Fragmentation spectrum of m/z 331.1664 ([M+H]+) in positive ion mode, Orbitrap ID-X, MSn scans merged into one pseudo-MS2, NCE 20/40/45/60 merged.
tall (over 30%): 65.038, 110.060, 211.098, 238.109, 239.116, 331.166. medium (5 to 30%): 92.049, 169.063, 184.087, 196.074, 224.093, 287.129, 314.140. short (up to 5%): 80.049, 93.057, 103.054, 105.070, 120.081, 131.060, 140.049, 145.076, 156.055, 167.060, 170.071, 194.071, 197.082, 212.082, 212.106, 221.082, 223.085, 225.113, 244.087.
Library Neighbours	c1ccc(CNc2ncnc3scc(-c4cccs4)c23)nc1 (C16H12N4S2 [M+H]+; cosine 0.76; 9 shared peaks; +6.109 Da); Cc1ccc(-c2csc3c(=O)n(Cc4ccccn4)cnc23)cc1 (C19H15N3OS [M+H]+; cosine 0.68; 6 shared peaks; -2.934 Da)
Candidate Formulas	C19H18N6 (-0.5 ppm), C10H24ClFN6O3 (+2.7 ppm), C16H19FN6O (-4.0 ppm), C18H22F4O (-4.7 ppm), C13H28FO6P (-4.9 ppm); 25 CHNOPSFCl formulas within 5 ppm
Formula	C19H18N6
Precursor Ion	C19H19N6+
Fragments	239.116 C13H13N5+; 238.109 C13H12N5+; 211.098 C12H11N4+
Smiles	Cc1ccc(-n2ncc3c(NCc4ccccn4)ncnc32)cc1C
